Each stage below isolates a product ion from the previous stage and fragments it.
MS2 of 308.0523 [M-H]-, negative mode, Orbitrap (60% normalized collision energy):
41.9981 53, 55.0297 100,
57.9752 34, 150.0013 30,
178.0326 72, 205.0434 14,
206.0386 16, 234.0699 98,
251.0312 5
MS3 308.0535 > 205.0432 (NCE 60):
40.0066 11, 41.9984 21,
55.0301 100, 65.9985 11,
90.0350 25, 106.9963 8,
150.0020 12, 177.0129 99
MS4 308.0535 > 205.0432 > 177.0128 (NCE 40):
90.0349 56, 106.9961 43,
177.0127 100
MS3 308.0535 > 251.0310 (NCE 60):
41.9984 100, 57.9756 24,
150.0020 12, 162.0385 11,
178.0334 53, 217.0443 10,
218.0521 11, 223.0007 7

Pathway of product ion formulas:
C13H14N3O2S2- -(C3H5NOS)-> C10H9N2OS- -(C2H4)-> C8H5N2OS-
C13H14N3O2S2- -(C2H3NO)-> C11H11N2OS2-
{"formula": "C13H15N3O2S2", "smiles": "CNC(=O)CSc1nc2sc3c(c2c(=O)[nH]1)CCCC3"}
